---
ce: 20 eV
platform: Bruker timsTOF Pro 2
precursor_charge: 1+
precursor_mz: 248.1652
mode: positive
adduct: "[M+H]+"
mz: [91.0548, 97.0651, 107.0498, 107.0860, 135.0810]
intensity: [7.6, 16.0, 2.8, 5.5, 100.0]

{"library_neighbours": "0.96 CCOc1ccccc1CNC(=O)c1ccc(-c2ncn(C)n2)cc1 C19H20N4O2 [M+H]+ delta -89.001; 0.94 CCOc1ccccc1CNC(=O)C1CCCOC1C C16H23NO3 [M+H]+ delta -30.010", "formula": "C15H21NO2", "precursor_ion": "C15H22NO2+", "fragments": "135.0810 C9H11O+, 97.0651 C6H9O+, 91.0548 C7H7+", "smiles": "CCOc1ccccc1CNC(=O)C1CC1(C)C"}
